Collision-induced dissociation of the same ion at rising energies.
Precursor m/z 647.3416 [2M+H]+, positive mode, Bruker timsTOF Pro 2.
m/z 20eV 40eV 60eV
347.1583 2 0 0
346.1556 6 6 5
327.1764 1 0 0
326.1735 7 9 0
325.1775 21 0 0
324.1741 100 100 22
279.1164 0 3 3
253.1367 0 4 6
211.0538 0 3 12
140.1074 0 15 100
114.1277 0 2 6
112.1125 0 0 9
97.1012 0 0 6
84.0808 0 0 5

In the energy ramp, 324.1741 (C16H26N3O2S+) starts as the base peak and 140.1074 (C8H14NO+) ends as it.
Question: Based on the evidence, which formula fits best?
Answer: C16H25N3O2S
Question: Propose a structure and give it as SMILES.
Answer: CCNC(=O)c1cc(NC(=O)N2CCCCCCC2)c(C)s1
Question: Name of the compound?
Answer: N-[5-(ethylcarbamoyl)-2-methylthiophen-3-yl]azocane-1-carboxamide
